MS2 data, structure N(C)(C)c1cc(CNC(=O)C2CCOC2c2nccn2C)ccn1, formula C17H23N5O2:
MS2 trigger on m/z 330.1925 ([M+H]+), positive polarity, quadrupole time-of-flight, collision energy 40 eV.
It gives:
111.0561=10 C5H7N2O+|120.0683=10 C7H8N2+|122.0843=21 C7H10N2+|123.0919=33 C7H11N2+|133.0767=11 C8H9N2+|135.0922=62 C8H11N2+|153.1032=100 C8H13N2O+|179.0821=39 C9H11N2O2+
Ion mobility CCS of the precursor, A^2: 184.9
